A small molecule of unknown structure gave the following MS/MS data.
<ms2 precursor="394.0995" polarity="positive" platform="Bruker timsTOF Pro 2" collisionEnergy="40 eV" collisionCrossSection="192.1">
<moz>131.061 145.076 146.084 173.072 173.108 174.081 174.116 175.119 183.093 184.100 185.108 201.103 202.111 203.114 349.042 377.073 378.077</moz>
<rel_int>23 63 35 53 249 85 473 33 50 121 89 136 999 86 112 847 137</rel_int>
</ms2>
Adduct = [M+H]+
Neutral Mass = 393.0914
Fragments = 377.073 C18H18ClN2O3S+, 349.042 C16H14ClN2O3S+, 201.103 C12H13N2O+, 174.116 C11H14N2+, 173.108 C11H13N2+
Formula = C18H20ClN3O3S
Smiles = NC(=O)c1cc(N2CCCCC2)ccc1NS(=O)(=O)c1ccc(Cl)cc1
